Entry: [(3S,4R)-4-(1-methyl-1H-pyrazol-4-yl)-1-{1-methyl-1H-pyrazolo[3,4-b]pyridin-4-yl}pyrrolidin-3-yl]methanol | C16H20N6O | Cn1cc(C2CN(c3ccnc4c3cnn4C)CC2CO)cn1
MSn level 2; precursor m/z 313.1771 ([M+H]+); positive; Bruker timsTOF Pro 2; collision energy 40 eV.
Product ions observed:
161.0830[100] (C8H9N4+)
313.1779[53] (C16H21N6O+)
121.0767[7] (C7H9N2+)
133.0641[6]
255.1359[6] (C13H15N6+)
149.0830[4] (C7H9N4+)
95.0608[4] (C5H7N2+)
188.1063[4]
135.0924[3] (C8H11N2+)
187.0989[3] (C10H11N4+)
134.0729[3] (C7H8N3+)
CCS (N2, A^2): 178.0
